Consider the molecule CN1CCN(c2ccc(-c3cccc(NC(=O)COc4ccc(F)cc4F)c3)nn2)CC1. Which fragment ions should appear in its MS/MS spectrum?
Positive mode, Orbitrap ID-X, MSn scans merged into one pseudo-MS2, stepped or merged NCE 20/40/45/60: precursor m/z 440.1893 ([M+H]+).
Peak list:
440.189 100 C23H24F2N5O2+
310.166 55 C17H20N5O+
253.108 47 C14H13N4O+
279.124 9 C16H15N4O+
383.131 8
150.102 8 C8H12N3+
269.164 7
97.076 7 C5H9N2+
225.113 6 C13H13N4+
241.108 5 C13H13N4O+
212.106 5 C12H12N4+
84.081 5 C5H10N+
211.110 4 C13H13N3+
268.168 4
70.065 4 C4H8N+
56.049 3 C3H6N+
